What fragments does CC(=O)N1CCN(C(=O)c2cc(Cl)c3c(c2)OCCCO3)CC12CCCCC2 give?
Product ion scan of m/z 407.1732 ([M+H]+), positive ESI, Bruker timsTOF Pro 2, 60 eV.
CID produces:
91.0545=14.2 [C7H7+] 95.0854=12.7 [C7H11+] 98.9998=12.3 [C5H4Cl+] 127.0313=14.7 [C7H8Cl+] 154.9895=35.1 [C7H4ClO2+] 170.9849=52.8 [C7H4ClO3+] 182.9849=70.6 [C8H4ClO3+] 211.0161=100.0 [C10H8ClO3+]
CCS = 197.4
